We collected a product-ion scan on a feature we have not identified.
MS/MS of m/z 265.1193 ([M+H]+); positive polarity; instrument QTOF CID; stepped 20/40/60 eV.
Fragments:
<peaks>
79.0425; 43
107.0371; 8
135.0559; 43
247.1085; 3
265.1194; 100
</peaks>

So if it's [M+H]+, the molecule itself is 265.1193 - 1.0073 = 264.1120 Da.
18 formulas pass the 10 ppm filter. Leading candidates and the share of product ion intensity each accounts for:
C13H16N2O4 +3.8 ppm, 55%
C11H18F2N2OS +4.7 ppm, 11%
C11H13FN6O -5.5 ppm, 52%
C7H17N6O3P +7.8 ppm, 53%
Tied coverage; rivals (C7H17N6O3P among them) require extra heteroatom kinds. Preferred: C13H16N2O4, +3.8 ppm, RDBE 7.
The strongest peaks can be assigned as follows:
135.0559 C7H7N2O+, loss of C6H10O3
107.0371 C6H5NO+, loss of C7H12NO3
79.0425 C5H5N+, loss of C8H12NO4
The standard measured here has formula C13H16N2O4 and structure O=C(NCC1(C(=O)O)CCOCC1)c1ccncc1.
